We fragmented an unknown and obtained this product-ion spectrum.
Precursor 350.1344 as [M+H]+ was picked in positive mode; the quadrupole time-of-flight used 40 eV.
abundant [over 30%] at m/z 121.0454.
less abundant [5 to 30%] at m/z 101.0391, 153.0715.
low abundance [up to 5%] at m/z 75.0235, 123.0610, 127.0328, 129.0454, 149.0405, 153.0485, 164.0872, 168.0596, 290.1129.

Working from [M+H]+: M = 350.1344 - 1.0073 = 349.1271 Da.
Tolerance 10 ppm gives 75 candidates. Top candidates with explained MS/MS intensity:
C14H21F2N3O3S -0.1 ppm, 100%
C17H20FN3O2S +3.1 ppm, 100%
C15H22F2NO4P +4.8 ppm, 100%
Both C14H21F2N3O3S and C17H20FN3O2S rationalize the MS/MS pattern to the same extent, and the correct formula is C17H20FN3O2S (+3.1 ppm, RDBE 9).
Given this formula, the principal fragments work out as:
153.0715 C9H10FO+, loss of C8H11N3OS
121.0454 C8H6F+, loss of C9H15N3O2S
101.0391 C8H5+, loss of C9H16FN3O2S
Structure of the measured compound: 2-(2-fluorophenyl)-2-methoxy-1-[4-(1,3-thiazol-2-yl)piperazin-1-yl]propan-1-one, C17H20FN3O2S, C1CN(c2nccs2)CCN1C(=O)C(C)(OC)c1ccccc1F.
Configuration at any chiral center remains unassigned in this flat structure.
